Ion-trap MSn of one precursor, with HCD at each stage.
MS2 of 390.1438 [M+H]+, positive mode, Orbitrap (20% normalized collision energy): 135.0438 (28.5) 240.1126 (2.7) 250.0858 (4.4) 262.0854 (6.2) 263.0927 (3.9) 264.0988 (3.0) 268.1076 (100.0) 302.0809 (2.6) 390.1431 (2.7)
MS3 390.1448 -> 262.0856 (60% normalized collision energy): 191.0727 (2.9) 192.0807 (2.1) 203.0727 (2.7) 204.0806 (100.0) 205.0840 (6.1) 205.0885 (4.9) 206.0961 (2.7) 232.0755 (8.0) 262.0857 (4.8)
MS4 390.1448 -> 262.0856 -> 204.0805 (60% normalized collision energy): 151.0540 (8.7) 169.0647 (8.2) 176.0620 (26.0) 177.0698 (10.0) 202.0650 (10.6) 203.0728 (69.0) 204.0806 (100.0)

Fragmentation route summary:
C22H20N3O4+ -(C5H8N2O2)-> C17H12NO2+ -(C2H2O2)-> C15H10N+
Suggest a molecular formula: C22H19N3O4
Report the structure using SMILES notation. C12Cc3c([nH]c4ccccc34)C(c3ccc4c(c3)OCO4)N1C(=O)CN(C)C2=O
What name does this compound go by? Tadalafil
